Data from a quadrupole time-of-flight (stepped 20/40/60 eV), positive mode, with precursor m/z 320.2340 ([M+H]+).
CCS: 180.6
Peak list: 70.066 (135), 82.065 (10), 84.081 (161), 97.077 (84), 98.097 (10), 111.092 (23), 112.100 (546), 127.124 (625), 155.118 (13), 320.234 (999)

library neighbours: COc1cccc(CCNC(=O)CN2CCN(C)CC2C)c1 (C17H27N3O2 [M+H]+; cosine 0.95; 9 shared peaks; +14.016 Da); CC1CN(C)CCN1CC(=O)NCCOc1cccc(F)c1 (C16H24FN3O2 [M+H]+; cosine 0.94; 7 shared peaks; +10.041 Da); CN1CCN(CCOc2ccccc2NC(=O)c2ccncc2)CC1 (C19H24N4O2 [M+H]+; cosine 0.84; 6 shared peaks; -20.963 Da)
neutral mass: 319.2260
formula: C18H29N3O2
fragments: 127.124 C7H15N2+, 112.100 C6H12N2+, 97.077 C5H9N2+, 84.081 C5H10N+, 70.066 C4H8N+
smiles: Cc1cccc(C)c1OCCNC(=O)CN1CCN(C)CC1C
